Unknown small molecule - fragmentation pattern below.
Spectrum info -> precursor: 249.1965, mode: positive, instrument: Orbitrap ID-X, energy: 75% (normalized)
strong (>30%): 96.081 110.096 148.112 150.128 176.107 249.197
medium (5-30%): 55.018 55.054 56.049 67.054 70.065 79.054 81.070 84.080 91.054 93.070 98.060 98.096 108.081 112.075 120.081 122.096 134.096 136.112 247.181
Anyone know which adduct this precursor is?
[M+H]+
Determine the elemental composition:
C15H24N2O
Output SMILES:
O=C1CCCC2C3CCCN4CCCC(CN12)C34
